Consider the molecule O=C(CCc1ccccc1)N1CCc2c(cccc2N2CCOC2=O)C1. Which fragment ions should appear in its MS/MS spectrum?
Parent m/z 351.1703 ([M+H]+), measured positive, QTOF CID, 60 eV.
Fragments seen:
77.0387/15 C6H5+
79.0546/16 C6H7+
91.0545/100 C7H7+
103.0547/23 C8H7+
105.0704/88 C8H9+
115.0548/60 C9H7+
116.0621/36 C9H8+
118.0657/34 C8H8N+
129.0700/7 C10H9+
130.0660/65 C9H8N+
131.0730/38 C9H9N+
142.0655/6 C10H8N+
143.0735/38 C10H9N+
146.0969/28 C10H12N+
156.0810/12 C11H10N+
157.0883/12 C11H11N+
158.0970/30 C11H12N+
190.0872/12 C11H12NO2+
202.0869/8 C12H12NO2+
CCS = 182.2
